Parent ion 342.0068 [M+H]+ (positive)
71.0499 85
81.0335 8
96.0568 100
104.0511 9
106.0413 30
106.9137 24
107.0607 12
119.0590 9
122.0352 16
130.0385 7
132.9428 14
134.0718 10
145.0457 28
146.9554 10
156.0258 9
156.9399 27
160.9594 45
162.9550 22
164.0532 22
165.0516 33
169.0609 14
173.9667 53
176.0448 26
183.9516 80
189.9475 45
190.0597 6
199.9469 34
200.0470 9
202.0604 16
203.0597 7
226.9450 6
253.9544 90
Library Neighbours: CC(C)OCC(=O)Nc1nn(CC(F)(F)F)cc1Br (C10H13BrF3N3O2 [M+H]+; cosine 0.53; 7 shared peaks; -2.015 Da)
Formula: C10H11BrF3N3O2
Fragments: 253.9544 C6H4BrF3N3+, 173.9667 C4H5BrN3+, 71.0499 C4H7O+
Smiles: O=C(Nc1nn(CC(F)(F)F)cc1Br)C1CCCO1
Instrument: Bruker timsTOF Pro 2
Collision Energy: 60 eV
Ccs: 159.9
